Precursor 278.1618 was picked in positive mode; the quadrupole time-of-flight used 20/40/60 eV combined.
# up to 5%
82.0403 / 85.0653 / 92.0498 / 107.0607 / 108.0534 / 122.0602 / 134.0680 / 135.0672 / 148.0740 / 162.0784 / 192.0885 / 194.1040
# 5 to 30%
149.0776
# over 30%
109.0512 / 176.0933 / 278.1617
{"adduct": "[M+H]+", "candidate_formulas": "C13H19N5O2 (+2.3 ppm), C13H27NOS2 (+4.0 ppm), C8H20ClN9 (+5.4 ppm), C12H23NO6 (+7.2 ppm), C10H23N5O2S (-9.8 ppm); 9 CHNOPSFCl formulas within 10 ppm", "formula": "C13H19N5O2", "precursor_ion": "C13H20N5O2+", "groups": "methoxy; morpholine; pyrimidine", "smiles": "COCCC1COCCN1c1cc(C)nc2ncnn12"}
